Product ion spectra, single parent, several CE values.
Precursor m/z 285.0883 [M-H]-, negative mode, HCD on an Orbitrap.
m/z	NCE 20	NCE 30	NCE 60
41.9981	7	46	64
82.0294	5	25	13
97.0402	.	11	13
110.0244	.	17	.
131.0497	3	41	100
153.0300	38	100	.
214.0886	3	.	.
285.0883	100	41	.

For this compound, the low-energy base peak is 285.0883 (C15H13N2O4-) and the high-energy base peak is 131.0497 (C9H7O-).
Major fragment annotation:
153.0300 C6H5N2O3-; 131.0497 C9H7O-; 110.0244 C5H4NO2-; 97.0402 C4H5N2O-; 82.0294 C4H4NO-; 41.9981 CNO-
Identify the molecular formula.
C15H14N2O4
Report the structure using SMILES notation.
Cc1ccc2oc(C(=O)NC3CCC(=O)NC3=O)cc2c1
